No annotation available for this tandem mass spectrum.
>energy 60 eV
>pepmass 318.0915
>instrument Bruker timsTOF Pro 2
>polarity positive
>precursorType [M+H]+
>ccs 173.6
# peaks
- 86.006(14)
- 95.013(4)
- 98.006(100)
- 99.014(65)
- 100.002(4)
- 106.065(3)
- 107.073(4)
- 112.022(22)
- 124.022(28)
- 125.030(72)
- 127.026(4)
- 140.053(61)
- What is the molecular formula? C15H15N3O3S
- Suggested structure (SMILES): c1(-c2ccco2)cc(C(=O)NC(C)(CC)c2nccs2)no1
